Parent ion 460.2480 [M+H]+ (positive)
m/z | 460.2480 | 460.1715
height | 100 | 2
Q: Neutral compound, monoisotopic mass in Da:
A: 459.2410
Q: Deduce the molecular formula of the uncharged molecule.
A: C29H33NO4
Q: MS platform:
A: Orbitrap ID-X
Q: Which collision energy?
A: 20% (normalized)
